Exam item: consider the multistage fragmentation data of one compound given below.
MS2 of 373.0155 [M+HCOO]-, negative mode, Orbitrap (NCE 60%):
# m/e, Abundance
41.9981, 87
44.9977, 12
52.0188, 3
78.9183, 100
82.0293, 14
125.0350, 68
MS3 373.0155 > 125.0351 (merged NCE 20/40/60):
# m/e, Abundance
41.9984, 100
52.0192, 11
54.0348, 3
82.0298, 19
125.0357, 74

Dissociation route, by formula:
C12H14BrN4O5- -(C7H9BrN2O3)-> C5H5N2O2-
Q: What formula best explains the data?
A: C11H13BrN4O3
Q: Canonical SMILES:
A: Cn1cc(Br)cc(NC(=O)NC2(C(N)=O)CC2)c1=O
